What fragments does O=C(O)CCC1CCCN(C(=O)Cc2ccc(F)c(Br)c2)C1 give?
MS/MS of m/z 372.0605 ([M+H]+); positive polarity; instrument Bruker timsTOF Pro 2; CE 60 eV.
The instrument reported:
80.0509 3% | 81.0583 4% | 96.0820 100% | 107.0302 4% | 108.0379 10% | 112.1129 3% | 140.1084 31% | 186.9563 57%
